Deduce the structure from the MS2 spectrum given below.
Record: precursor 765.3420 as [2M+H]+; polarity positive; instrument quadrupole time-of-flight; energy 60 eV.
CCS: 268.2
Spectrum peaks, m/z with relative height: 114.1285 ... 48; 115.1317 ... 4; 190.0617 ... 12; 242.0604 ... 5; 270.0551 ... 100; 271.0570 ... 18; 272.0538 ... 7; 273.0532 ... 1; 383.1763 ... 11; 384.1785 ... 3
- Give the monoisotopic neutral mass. 382.1675
- Precursor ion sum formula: C34H53N8O8S2+
- Major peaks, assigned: 190.0617 C9H8N3O2+; 114.1285 C7H16N+
- State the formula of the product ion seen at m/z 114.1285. C7H16N+
- Give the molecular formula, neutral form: C17H26N4O4S
- Sum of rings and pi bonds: 7
- Which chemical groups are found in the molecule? amide, sulfonamide, piperidine, pyrimidine
- Putative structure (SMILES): CC1CCCC(C)N1C(=O)Cn1cnc2c(c1=O)CCN(S(C)(=O)=O)C2
